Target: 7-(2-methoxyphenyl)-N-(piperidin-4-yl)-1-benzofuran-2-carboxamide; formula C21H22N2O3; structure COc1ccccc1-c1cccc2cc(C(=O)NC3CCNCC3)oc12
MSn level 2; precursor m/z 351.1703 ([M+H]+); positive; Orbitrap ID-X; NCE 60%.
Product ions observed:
{42.0338[18] C2H4N+; 55.0542[94] C4H7+; 56.0494[92] C3H6N+; 67.0541[12] C5H7+; 82.0650[5] C5H8N+; 84.0807[100] C5H10N+; 152.0620[8]; 165.0698[10] C13H9+; 167.0854[33] C13H11+; 177.0699[9] C14H9+; 194.0725[5] C14H10O+; 195.0803[33] C14H11O+; 205.0648[5] C15H9O+; 221.0597[6] C15H9O2+; 223.0754[5] C15H11O2+; 269.0809[5]}
